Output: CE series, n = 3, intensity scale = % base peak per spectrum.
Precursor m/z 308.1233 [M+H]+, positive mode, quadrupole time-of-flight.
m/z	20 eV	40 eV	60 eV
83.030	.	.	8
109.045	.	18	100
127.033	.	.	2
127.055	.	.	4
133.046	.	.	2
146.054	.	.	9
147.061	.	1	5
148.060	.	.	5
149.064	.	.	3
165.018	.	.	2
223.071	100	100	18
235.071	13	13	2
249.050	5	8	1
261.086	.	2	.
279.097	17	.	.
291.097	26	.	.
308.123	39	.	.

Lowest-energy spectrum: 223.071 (C11H12FN2S+) on top. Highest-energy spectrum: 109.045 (C7H6F+) on top.
{"fragments": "291.097 C15H16FN2OS+, 279.097 C14H16FN2OS+, 235.071 C12H12FN2S+, 223.071 C11H12FN2S+, 109.045 C7H6F+", "formula": "C15H18FN3OS", "smiles": "Fc1ccc(Cc2sc(NC(=O)C(C)CN)nc2C)cc1"}
